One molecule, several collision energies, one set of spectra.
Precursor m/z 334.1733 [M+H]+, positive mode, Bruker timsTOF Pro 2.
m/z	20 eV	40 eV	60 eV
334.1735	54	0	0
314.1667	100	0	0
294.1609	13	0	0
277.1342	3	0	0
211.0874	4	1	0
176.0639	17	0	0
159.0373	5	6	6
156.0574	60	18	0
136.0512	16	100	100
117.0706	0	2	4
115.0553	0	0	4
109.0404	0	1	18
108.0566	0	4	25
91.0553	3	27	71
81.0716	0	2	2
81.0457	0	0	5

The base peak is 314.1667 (C18H21FN3O+) when the collision energy is low and 136.0512 (C6H6N3O+) when it is high.
Question: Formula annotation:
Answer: C18H21F2N3O
Question: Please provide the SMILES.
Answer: Cn1ncc(C(=O)NC2CCCC2Cc2ccccc2)c1C(F)F
Question: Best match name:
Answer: N-(2-benzylcyclopentyl)-5-(difluoromethyl)-1-methyl-1H-pyrazole-4-carboxamide
